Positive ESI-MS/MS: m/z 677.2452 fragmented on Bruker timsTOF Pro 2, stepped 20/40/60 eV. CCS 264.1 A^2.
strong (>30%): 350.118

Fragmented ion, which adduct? [2M+Na]+. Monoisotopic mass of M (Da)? 327.1282. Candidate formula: C16H19F2NO4. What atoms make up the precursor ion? C32H38F4N2NaO8+.
